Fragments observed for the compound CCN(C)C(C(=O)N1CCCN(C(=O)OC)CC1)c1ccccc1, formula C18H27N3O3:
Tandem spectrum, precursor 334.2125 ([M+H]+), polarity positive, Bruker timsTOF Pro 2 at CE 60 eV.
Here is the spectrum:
over 30%: 91.055 [C7H7+] 120.082 [C8H10N+] 148.113 [C10H14N+]
5 to 30%: 97.077 [C5H9N2+] 128.071 [C6H10NO2+]
up to 5%: 102.056 [C4H8NO2+] 114.056 [C5H8NO2+] 118.066 [C8H8N+] 132.082 [C9H10N+] 146.097 [C10H12N+]
CCS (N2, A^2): 172.5
